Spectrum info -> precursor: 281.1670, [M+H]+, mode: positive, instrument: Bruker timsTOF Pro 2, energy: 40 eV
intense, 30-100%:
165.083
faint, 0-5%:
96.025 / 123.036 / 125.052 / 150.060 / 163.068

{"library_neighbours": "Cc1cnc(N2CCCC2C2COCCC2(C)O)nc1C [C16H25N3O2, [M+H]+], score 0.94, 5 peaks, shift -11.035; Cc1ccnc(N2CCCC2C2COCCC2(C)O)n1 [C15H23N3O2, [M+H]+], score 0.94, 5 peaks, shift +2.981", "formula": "C15H21FN2O2", "smiles": "CC1(O)CCOCC1C1CCCN1c1ccc(F)cn1"}
